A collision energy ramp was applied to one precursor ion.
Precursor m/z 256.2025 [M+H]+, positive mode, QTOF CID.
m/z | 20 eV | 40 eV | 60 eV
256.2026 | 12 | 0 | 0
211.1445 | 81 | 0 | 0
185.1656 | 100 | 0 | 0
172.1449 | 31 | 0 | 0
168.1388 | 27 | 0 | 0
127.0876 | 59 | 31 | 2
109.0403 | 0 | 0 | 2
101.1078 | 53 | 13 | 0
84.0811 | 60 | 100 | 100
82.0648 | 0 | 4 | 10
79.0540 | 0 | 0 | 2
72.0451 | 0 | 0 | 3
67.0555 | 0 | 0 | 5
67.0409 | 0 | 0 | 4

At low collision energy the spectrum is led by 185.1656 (C10H21N2O+); at high energy, 84.0811 (C5H10N+) takes over.
FORMULA	C13H25N3O2
SMILES	CCNC(=O)NC1CCN(C(=O)CC(C)C)CC1
